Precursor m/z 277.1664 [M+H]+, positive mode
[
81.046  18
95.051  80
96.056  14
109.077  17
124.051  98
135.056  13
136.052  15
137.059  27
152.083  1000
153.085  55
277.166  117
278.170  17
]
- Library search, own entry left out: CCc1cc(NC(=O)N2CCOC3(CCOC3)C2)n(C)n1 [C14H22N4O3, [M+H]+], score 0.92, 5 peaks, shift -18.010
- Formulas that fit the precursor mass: C14H20N4O2 (+1.8 ppm), C12H25N2O3P (-4.2 ppm), C13H25ClN2O2 (-4.8 ppm), C13H24O6 (+6.6 ppm); 8 CHNOPSFCl formulas within 10 ppm
- What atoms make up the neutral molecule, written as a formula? C14H20N4O2
- Which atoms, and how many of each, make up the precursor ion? C14H21N4O2+
- Fragmentation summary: 152.083 C7H10N3O+; 124.051 C5H6N3O+; 95.051 C6H7O+
- Best-matching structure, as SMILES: CCc1nn(C)cc1NC(=O)N(C)C(C)c1ccco1
- MS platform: Bruker timsTOF Pro 2
- CE: stepped 20/40/60 eV
- CCS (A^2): 167.8
